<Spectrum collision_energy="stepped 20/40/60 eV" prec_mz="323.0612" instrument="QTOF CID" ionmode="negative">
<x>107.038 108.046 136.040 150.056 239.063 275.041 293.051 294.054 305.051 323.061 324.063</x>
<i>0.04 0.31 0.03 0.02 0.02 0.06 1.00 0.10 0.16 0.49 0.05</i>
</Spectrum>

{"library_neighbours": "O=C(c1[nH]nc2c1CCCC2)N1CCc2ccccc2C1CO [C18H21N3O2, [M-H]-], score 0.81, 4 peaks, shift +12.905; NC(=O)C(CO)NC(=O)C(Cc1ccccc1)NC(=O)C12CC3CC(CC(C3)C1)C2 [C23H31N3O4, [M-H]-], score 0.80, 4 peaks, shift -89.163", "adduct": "[M-H]-", "formula": "C15H14ClFN2O3", "fragments": "305.051 C15H11ClFN2O2-; 293.051 C14H11ClFN2O2-; 275.041 C14H9ClFN2O-; 108.046 C6H6NO-", "smiles": "Cc1cc(=O)c(C(=O)NC(CO)c2ccc(Cl)c(F)c2)c[nH]1"}
